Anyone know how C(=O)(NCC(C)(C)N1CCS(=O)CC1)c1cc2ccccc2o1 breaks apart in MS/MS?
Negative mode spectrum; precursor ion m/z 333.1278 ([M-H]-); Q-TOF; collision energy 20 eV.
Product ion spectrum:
117.0311 | 29; 117.0345 | 100; 142.0670 | 6; 142.0694 | 32; 160.0379 | 10; 161.0415 | 7; 333.1259 | 73
